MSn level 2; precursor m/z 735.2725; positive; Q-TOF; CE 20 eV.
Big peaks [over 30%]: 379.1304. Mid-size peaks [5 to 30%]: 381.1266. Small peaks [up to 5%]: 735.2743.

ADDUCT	[2M+Na]+
FORMULA	C16H24N2O5S
